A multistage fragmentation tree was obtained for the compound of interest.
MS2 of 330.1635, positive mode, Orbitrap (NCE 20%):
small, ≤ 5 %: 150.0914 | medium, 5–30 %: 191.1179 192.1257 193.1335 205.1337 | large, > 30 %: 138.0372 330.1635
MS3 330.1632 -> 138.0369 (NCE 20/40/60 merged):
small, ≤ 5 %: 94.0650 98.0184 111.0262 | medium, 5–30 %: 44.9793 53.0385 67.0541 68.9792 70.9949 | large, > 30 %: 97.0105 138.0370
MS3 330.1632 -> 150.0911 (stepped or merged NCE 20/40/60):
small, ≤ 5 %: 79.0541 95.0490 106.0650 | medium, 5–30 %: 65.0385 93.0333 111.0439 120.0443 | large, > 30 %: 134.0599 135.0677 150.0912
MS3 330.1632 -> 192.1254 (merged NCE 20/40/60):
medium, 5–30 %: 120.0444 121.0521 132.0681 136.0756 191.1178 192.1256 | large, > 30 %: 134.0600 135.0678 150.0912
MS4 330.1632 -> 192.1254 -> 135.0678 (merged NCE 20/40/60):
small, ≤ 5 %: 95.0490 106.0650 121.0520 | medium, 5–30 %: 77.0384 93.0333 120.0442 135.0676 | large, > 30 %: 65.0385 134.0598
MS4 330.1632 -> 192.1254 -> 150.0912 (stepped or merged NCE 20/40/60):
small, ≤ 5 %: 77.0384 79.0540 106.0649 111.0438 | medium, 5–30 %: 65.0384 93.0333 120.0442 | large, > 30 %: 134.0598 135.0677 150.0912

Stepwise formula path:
C18H24N3OS+ -(C11H16N2O)-> C7H8NS+
C18H24N3OS+ -(C9H12N2S)-> C9H12NO+
C18H24N3OS+ -(C7H8NS)-> C11H16N2O+ -(C3H7N)-> C8H9NO+
C18H24N3OS+ -(C7H8NS)-> C11H16N2O+ -(C2H4N)-> C9H12NO+
Q: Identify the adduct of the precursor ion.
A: [M+H]+
Q: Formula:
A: C18H23N3OS
Q: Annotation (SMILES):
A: COc1ccccc1N1CCN(Cc2nc3c(s2)CCC3)CC1
Q: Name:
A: 1-({4H,5H,6H-cyclopenta[d][1,3]thiazol-2-yl}methyl)-4-(2-methoxyphenyl)piperazine
